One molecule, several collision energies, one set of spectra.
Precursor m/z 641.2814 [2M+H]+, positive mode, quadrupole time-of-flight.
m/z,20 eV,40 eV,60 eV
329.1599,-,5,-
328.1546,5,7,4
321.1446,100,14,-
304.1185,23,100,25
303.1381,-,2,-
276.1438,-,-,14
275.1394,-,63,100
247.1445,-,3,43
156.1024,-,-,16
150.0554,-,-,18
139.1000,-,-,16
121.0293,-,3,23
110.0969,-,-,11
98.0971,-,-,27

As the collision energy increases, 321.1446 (C16H21N2O5+) gives way to 275.1394 (C15H19N2O3+) as the dominant ion.
Q: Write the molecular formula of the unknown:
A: C16H20N2O5
Q: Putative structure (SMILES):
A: CC1CCCN(C(=O)COc2ccc(C(N)=O)cc2)C1C(=O)O
